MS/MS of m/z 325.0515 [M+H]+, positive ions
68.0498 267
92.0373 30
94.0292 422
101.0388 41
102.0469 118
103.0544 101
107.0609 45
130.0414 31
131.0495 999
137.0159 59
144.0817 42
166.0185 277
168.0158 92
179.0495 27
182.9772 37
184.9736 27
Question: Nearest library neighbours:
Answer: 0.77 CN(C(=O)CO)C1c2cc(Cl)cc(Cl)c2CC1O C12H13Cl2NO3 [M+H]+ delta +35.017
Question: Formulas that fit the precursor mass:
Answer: C15H14Cl2N2O2 (+3.1 ppm), C8H7F3N6O5 (+3.8 ppm), C10H13F5O4S (-3.8 ppm), C8H16ClF3N4S2 (-4.6 ppm), C12H15Cl2F5 (-8.9 ppm); 106 CHNOPSFCl formulas within 10 ppm
Question: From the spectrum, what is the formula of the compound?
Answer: C15H14Cl2N2O2
Question: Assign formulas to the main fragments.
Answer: 131.0495 C9H7O+, 94.0292 C5H4NO+, 68.0498 C4H6N+
Question: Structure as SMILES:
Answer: CN(C(=O)c1cc[nH]c1)C1c2cc(Cl)cc(Cl)c2CC1O
Question: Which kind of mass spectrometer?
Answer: Bruker timsTOF Pro 2
Question: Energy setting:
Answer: 60 eV
Question: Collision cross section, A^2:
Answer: 173.0
